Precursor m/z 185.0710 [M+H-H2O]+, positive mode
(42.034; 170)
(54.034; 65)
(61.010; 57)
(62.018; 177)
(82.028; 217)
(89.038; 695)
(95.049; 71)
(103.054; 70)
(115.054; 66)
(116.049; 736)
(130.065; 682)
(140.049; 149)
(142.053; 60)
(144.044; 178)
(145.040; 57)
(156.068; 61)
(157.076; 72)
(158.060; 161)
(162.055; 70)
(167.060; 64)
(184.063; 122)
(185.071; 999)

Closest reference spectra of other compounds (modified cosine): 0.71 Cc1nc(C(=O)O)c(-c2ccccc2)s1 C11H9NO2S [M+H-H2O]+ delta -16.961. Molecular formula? C11H10N2O2. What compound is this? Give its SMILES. Cc1ccn(-c2ccccc2C(=O)O)n1. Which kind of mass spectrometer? Orbitrap ID-X. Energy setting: 45% (normalized).
